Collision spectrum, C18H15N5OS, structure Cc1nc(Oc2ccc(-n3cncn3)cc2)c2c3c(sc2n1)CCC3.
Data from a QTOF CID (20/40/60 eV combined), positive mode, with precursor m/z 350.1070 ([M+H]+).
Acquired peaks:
m/z = 89.039; 90.034; 116.050; 117.045; 144.056; 158.072; 166.033; 185.083; 189.048; 350.108
height = 3; 20; 3; 14; 12; 4; 4; 74; 2; 100
